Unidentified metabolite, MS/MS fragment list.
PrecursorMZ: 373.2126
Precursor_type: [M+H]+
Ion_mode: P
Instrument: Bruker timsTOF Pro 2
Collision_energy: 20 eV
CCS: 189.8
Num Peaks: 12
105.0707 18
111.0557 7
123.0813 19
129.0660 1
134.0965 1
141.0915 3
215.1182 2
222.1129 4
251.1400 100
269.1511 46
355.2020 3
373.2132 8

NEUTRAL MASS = 372.2049
PRECURSOR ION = C21H29N2O4+
FRAGMENTS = 269.1511 C13H21N2O4+; 251.1400 C13H19N2O3+; 123.0813 C8H11O+
FORMULA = C21H28N2O4
RDBE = 9
GROUPS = carboxylic acid, amide, lactam, benzene ring
SMILES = CC(c1ccccc1)N1CC(C(=O)NC2CCCCCC2C(=O)O)CC1=O
